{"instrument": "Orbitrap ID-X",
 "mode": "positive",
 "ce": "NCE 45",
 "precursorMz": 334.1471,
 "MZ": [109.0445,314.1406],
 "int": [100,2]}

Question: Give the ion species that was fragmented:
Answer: [M+H]+
Question: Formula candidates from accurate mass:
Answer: C16H17F2N5O (-0.9 ppm), C10H25ClFN5O2S (-1.0 ppm), C19H16FN5 (+2.6 ppm), C13H18F3N5O2 (-4.3 ppm); 23 CHNOPSFCl formulas within 5 ppm
Question: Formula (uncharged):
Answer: C19H16FN5
Question: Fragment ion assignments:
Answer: 109.0445 C7H6F+
Question: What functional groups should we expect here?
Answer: benzene ring, pyrazole, pyrimidine, aryl fluoride
Question: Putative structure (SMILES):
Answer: Cc1ccccc1-n1ncc2c(NCc3ccc(F)cc3)ncnc21
